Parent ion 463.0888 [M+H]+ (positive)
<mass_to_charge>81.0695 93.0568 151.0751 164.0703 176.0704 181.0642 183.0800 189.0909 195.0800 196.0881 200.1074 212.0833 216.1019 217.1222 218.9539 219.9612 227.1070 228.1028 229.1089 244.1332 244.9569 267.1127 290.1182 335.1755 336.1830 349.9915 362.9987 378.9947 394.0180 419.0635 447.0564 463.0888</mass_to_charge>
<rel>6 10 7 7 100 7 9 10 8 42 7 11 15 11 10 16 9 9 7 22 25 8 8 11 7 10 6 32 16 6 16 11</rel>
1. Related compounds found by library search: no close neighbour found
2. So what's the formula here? C21H23IN2O2
3. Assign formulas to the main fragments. 378.9947 C15H12IN2O2+; 244.9569 C7H6IN2+; 244.1332 C15H18NO2+; 196.0881 C14H12O+; 176.0704 C10H10NO2+
4. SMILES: COc1cc2c(cc1OC)C(Nc1ccc(I)cc1)=NC1(CCCC1)C2
5. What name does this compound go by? N-(6,7-dimethoxy-3,4-dihydrospiro[isoquinoline-3,1'-cyclopentane]-1(2H)-ylidene)-4-iodoaniline
6. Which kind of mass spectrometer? Orbitrap ID-X
7. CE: NCE 60%
